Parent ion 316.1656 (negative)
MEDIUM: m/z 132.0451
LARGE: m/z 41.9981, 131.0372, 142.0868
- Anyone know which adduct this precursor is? [M-H]-
- Candidate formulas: C12H23F4N3O2 (+0.7 ppm), C10H20FN9O2 (+1.5 ppm), C17H26ClF2N (+2.2 ppm), C15H25F2N3S (-2.7 ppm), C17H23N3O3 (-3.4 ppm); 12 CHNOPSFCl formulas within 5 ppm
- Suggest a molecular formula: C17H23N3O3
- Which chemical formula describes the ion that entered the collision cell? C17H22N3O3-
- Annotate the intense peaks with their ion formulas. 142.0868 C7H12NO2-, 41.9981 CNO-
- What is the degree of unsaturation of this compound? 8
- Name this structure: 3-(3-hydroxy-2,3-dimethylbutan-2-yl)-1-(3-methyl-5-phenyl-1,2-oxazol-4-yl)urea
- Structure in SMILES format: N(C(=O)Nc1c(C)noc1-c1ccccc1)C(C)(C)C(C)(C)O
- Instrument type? Orbitrap ID-X
- Energy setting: NCE 30
